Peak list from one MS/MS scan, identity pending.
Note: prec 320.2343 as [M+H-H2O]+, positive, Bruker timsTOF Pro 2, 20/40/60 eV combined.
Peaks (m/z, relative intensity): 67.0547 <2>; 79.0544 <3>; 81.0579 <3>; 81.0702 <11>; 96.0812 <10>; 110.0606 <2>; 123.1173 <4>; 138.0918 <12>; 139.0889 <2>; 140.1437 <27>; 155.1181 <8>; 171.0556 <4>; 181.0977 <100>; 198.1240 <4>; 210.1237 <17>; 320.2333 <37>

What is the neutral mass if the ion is [M+H-H2O]+? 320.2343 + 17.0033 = 337.2376 Da.
16 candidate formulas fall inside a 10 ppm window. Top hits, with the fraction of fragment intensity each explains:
C11H31N9OS +1.1 ppm, 91%
C18H31N3O3 +3.1 ppm, 97%
C13H32ClN7O +5.6 ppm, 89%
C12H32N7O2P +6.2 ppm, 97%
C11H28FN9O2 +7.7 ppm, 97%
Parsimony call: C18H31N3O3 (+3.1 ppm, RDBE 5) beats C12H32N7O2P, which covers the fragments equally but needs more heteroatom kinds.
Explained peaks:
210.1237 C10H16N3O2+, loss of C8H14
181.0977 C9H13N2O2+, loss of C9H17N
155.1181 C8H15N2O+, loss of C10H15NO
140.1437 C9H18N+, loss of C9H12N2O2
138.0918 C8H12NO+, loss of C10H18N2O
96.0812 C6H10N+, loss of C12H20N2O2
81.0702 C6H9+, loss of C12H21N3O2
Correct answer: CC(O)(CNC(=O)NCC(C)c1c(C)noc1C)C1CCCCC1 with formula C18H31N3O3
